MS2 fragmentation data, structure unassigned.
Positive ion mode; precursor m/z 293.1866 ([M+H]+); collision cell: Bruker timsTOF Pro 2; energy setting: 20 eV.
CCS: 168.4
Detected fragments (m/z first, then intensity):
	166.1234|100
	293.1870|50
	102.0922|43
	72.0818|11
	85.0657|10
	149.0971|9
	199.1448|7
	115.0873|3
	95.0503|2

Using [M+H]+, the arithmetic 293.1866 - 1.0073 gives 292.1793 Da for M.
For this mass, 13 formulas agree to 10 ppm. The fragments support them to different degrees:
C16H24N2O3 +2.2 ppm, 100%
C10H25N6O2P +5.7 ppm, 95%
C9H21FN8O2 +7.4 ppm, 100%
Result: C16H24N2O3 (+2.2 ppm, RDBE 6). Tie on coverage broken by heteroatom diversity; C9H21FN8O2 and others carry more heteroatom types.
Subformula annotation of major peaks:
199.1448 C10H19N2O2+, loss of C6H6O
166.1234 C10H16NO+, loss of C6H9NO2
149.0971 C10H13O+, loss of C6H12N2O2
102.0922 C5H12NO+, loss of C11H13NO2
85.0657 C5H9O+, loss of C11H16N2O2
72.0818 C4H10N+, loss of C12H15NO3
Fragment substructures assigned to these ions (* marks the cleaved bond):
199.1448 *C(C)C(C)NC(=O)NC1(C)CCOC1
166.1234 *NC(C)C(C)Oc1ccccc1
149.0971 *C(C)C(C)Oc1ccccc1
102.0922 *NC1(C)CCOC1
Conclusion: 3-(3-methyloxolan-3-yl)-1-(3-phenoxybutan-2-yl)urea, C16H24N2O3, CC(NC(=O)NC1(C)CCOC1)C(C)Oc1ccccc1.
